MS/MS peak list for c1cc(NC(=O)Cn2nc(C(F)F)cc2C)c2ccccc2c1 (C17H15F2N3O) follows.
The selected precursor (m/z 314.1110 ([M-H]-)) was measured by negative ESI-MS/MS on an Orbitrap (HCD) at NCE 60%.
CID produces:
125.0514  1000
142.0656  229
105.0453  149
111.0359  144
151.0306  128
131.0420  80
78.0344  65
145.0577  39
